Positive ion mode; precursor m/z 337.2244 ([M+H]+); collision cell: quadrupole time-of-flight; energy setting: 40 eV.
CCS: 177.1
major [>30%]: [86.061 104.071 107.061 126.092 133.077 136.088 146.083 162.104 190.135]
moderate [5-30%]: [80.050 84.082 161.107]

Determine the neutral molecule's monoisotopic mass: 336.2161. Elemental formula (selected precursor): C17H29N4O3+. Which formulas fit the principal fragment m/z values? 162.104 C9H12N3+; 146.083 C6H12NO3+; 107.061 C6H7N2+; 104.071 C4H10NO2+; 86.061 C4H8NO+. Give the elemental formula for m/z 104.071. C4H10NO2+. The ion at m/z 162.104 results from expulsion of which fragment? C8H17NO3. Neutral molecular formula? C17H28N4O3. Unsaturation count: 6. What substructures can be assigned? amide, tertiary amine, aniline nitrogen, pyridine, morpholine. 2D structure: CN(C)C(=O)COCC1CN(Cc2ccnc(N)c2)CC(C)(C)O1.
